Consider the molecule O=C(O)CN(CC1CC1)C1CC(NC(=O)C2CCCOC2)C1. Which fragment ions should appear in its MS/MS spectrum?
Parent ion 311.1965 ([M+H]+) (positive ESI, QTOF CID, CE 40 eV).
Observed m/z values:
Dominant (> 30 %): 67.054 [C5H7+] 70.065 [C4H8N+] 82.065 [C5H8N+] 85.065 [C5H9O+] 128.071 [C6H10NO2+] 182.118 [C10H16NO2+] | Intermediate (5–30 %): 95.086 [C7H11+] 99.092 [C5H11N2+] 112.077 [C6H10NO+] 113.060 [C6H9O2+] 145.098 [C6H13N2O2+] 211.145 [C11H19N2O2+] 257.151 [C12H21N2O4+] | Minor (≤ 5 %): 80.049 [C5H6N+] 88.039 [C3H6NO2+] 193.135 [C11H17N2O+]
